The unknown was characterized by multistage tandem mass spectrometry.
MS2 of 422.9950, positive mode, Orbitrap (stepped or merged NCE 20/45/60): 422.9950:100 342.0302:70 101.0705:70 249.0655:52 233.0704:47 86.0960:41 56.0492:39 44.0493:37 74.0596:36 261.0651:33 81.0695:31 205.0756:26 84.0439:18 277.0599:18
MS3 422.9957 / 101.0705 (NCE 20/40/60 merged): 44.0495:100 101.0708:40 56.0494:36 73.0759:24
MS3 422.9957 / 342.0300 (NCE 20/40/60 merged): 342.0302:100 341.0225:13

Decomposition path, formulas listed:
C16H11N2O8S2+, minus HO3S gives C16H10N2O5S+
adduct: [M+H]+
formula: C16H10N2O8S2
smiles: O=C1C(c2[nH]c3ccc(S(=O)(=O)O)cc3c2O)=Nc2ccc(S(=O)(=O)O)cc21
name: Indigotindisulfonic acid
